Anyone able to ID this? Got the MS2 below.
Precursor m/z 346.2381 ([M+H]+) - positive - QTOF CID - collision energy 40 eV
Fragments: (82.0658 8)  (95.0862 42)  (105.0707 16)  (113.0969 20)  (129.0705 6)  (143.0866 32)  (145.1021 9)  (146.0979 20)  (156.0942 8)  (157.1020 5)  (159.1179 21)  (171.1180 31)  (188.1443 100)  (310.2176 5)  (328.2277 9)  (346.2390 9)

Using [M+H]+, the arithmetic 346.2381 - 1.0073 gives 345.2308 Da for M.
14 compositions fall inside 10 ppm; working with C21H31NO3 (+1.2 ppm; RDBE 7).
Can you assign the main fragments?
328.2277 C21H30NO2+, loss of water (H2O)
188.1443 C13H18N+, loss of C8H14O3
171.1180 C13H15+, loss of C8H17NO3
159.1179 C12H15+, loss of C9H17NO3
146.0979 C10H12N+, loss of C11H20O3
143.0866 C11H11+, loss of C10H21NO3
113.0969 C7H13O+, loss of C14H19NO2
105.0707 C8H9+, loss of C13H23NO3
95.0862 C7H11+, loss of C14H21NO3
Spectrum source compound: CCC1OCCCC1C(=O)N1CCC(O)(Cc2cccc(C)c2)CC1, C21H31NO3.
